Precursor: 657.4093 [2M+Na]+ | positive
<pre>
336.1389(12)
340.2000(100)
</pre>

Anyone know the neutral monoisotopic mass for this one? 317.2103
What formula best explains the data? C18H27N3O2
Instrument: Bruker timsTOF Pro 2
Collision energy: 40 eV
CCS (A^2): 251.0
